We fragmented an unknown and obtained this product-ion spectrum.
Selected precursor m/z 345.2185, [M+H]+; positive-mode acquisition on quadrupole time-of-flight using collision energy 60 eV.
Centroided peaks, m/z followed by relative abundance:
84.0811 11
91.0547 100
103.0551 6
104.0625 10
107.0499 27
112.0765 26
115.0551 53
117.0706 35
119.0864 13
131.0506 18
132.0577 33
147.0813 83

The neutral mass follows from [M+H]+ as 345.2185 - 1.0073 = 344.2112 Da.
Neutral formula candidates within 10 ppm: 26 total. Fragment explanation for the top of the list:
C13H28N8OS +1.6 ppm, 83%
C20H28N2O3 +3.6 ppm, 100%
C14H29N6O2P +6.6 ppm, 83%
C25H28O -8.1 ppm, 91%
m/z 112.0765 fits C20H28N2O3 (as C6H10NO+) and rules out C25H28O.
With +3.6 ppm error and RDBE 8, C20H28N2O3 fits the fragments better than the alternatives.
Key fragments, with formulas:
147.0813 C10H11O+, loss of C10H18N2O2
132.0577 C9H8O+, loss of C11H21N2O2
117.0706 C9H9+, loss of C11H20N2O3
115.0551 C9H7+, loss of C11H22N2O3
112.0765 C6H10NO+, loss of C14H19NO2
107.0499 C7H7O+, loss of C13H22N2O2
91.0547 C7H7+, loss of C13H22N2O3; benzyl/tropylium
Final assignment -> N-(4-methoxy-2,3-dihydro-1H-inden-1-yl)-1-(2-methylpropanoyl)piperidine-4-carboxamide, C20H28N2O3, COc1cccc2c1CCC2NC(=O)C1CCN(C(=O)C(C)C)CC1
